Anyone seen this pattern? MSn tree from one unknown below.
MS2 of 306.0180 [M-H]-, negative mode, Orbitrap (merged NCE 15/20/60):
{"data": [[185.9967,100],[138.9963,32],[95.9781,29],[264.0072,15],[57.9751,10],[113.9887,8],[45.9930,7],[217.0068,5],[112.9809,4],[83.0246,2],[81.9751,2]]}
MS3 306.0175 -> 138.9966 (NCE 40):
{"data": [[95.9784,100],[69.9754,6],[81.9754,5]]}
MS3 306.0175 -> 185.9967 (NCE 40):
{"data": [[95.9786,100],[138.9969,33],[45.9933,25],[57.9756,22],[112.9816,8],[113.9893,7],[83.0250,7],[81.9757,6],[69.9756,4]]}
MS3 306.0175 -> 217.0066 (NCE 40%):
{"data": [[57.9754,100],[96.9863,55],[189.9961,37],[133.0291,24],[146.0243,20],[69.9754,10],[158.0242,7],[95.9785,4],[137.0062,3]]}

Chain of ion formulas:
C12H8N3O5S- -(C2H3NO3)-> C10H5N2O2S-
Formula	C12H9N3O5S
Smiles	CC(=O)Oc1ccccc1C(=O)Nc1ncc([N+](=O)[O-])s1
Name	Nitazoxanide
